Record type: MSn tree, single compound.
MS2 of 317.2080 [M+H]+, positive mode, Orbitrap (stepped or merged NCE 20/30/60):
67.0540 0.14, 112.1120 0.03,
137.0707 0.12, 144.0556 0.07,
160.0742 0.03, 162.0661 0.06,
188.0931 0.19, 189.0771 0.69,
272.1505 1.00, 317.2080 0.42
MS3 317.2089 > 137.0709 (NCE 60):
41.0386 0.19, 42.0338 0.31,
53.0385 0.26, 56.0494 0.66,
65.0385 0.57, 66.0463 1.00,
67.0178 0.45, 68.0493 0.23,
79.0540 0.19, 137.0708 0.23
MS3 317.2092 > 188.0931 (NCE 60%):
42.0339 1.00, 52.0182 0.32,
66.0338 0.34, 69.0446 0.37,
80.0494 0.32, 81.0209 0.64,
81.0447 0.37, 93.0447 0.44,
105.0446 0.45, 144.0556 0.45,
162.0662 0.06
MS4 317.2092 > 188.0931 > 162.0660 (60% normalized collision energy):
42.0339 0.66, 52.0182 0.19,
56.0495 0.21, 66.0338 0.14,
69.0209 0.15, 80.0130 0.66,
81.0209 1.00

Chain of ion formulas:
C16H25N6O+ -(C9H16N4)-> C7H9N2O+
C16H25N6O+ -(C7H15NO)-> C9H10N5+
FORMULA: C16H24N6O
SMILES: n1c(C)c(C(=O)NC2CCCC2N(C)C)c(-n2cccn2)n1C
